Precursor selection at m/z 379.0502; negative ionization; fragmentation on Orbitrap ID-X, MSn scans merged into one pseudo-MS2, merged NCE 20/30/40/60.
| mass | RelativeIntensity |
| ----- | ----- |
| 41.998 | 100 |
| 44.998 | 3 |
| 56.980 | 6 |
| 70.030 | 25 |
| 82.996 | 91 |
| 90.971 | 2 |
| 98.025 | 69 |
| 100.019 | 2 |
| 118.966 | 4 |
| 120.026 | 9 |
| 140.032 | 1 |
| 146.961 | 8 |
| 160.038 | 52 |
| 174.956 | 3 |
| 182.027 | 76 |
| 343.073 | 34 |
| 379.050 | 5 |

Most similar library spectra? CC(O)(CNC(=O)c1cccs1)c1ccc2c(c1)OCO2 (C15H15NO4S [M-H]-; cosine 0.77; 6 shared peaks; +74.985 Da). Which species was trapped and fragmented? [M+Cl]-. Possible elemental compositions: C15H15F3N2O2S (+0.5 ppm), C10H13FN8O3S (-2.1 ppm), C11H17N6O3PS (-3.6 ppm); 60 CHNOPSFCl formulas within 5 ppm. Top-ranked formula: C15H15F3N2O2S. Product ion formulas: 182.027 C8H8NO2S-; 160.038 C7H5F3N-; 98.025 C4H4NO2-; 82.996 C4H3S-; 41.998 CNO-. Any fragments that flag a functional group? 41.998 = cyanate. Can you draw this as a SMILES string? CC(O)(CNC(=O)Nc1cccc(C(F)(F)F)c1)c1cccs1.
